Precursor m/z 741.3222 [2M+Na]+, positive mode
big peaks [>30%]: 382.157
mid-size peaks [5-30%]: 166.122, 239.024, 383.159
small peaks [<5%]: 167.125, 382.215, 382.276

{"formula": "C19H25N3O2S", "smiles": "CCOCC1CCCN(C(=O)Nc2ncc(Cc3ccccc3)s2)C1", "instrument": "Bruker timsTOF Pro 2", "collision_energy": "60 eV", "ccs": "273.6"}
